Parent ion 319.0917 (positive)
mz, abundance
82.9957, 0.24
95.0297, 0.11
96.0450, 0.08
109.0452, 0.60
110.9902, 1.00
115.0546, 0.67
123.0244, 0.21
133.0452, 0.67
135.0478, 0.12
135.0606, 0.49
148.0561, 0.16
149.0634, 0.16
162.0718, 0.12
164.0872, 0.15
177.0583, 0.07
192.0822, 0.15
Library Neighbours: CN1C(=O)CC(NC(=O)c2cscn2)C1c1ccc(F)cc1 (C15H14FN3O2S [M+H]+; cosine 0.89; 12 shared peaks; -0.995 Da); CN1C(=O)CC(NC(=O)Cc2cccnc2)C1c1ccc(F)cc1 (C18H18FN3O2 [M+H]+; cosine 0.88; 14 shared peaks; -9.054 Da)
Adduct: [M+H]+
Formula: C16H15FN2O2S
Precursor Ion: C16H16FN2O2S+
Diagnostic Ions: 109.0452 = fluorobenzyl
Groups: amide, lactam, benzene ring, thiophene, aryl fluoride
Smiles: CN1C(=O)CC(NC(=O)c2ccsc2)C1c1ccc(F)cc1
Instrument: Bruker timsTOF Pro 2
Collision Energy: 60 eV
Ccs: 176.6
